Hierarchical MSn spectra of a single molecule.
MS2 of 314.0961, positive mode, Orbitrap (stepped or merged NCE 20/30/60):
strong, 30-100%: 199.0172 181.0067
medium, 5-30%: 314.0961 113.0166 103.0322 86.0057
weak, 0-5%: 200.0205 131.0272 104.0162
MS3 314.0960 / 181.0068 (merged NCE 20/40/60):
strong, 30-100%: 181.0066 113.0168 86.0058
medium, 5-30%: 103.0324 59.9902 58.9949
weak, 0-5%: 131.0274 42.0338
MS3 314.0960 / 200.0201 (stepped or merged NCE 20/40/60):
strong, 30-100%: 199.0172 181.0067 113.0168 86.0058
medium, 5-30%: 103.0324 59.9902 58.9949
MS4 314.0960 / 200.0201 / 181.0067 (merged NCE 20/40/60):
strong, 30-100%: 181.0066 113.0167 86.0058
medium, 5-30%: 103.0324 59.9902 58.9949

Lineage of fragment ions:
C16H16N3O2S+, minus C9H11N gives C7H5N2O2S+
Which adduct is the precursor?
[M+H]+
Formula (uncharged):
C16H15N3O2S
Compound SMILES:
CC1Cc2ccccc2N1C(=O)c1cnc2n(c1=O)CCS2
